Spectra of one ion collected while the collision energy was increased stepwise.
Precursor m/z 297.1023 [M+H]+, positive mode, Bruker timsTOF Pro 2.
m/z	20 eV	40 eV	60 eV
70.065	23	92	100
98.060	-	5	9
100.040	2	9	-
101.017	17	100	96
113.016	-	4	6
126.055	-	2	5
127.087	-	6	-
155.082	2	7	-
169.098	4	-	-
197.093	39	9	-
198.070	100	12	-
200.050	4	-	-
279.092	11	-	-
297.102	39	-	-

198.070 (C8H12N3OS+) is most intense at low collision energy but is overtaken by 70.065 (C4H8N+) at high collision energy.
What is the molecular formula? C12H16N4O3S
Identify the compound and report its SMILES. C(C)(=O)NCC(=O)N1CCCC1C(=O)Nc1nccs1
